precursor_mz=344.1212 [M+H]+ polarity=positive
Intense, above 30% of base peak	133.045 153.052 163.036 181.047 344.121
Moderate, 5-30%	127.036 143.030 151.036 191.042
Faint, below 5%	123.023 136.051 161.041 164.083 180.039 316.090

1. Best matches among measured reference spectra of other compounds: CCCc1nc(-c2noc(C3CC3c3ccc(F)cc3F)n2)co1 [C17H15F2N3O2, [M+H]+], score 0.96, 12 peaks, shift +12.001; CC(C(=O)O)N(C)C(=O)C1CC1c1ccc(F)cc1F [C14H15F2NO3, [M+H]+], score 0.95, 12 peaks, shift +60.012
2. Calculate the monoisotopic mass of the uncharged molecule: 343.1132
3. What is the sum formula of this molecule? C18H15F2N3O2
4. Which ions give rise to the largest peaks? 191.042 C10H5F2N2+, 153.052 C9H7F2+, 151.036 C9H5F2+, 133.045 C9H6F+, 127.036 C7H5F2+
5. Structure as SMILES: Fc1ccc(C2CC2c2nc(-c3coc(C4CCC4)n3)no2)c(F)c1
6. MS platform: Bruker timsTOF Pro 2
7. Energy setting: stepped 20/40/60 eV
8. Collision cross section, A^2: 187.7
